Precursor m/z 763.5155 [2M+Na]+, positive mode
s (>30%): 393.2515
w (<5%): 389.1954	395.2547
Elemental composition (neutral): C23H34N2O2
MS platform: Bruker timsTOF Pro 2
Energy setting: stepped 20/40/60 eV
Collision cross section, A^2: 288.8
